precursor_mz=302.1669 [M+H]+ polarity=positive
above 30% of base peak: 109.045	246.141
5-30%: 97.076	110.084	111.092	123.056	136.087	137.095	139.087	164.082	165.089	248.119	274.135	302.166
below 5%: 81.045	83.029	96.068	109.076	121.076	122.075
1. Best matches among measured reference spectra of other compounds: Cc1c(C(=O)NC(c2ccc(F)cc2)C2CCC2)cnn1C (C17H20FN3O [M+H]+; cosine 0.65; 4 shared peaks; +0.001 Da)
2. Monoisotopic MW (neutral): 301.1590
3. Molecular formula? C17H20FN3O
4. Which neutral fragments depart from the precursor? C2H4 (ethylene) to 274.135
5. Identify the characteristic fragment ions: 109.045 = fluorobenzyl
6. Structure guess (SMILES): N(Cc1ccccc1F)(C(=O)c1cc(C)nn1C)C1CCC1
7. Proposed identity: N-cyclobutyl-N-[(2-fluorophenyl)methyl]-1,3-dimethyl-1H-pyrazole-5-carboxamide
8. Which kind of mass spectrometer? Bruker timsTOF Pro 2
9. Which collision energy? 40 eV
10. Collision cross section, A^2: 169.7
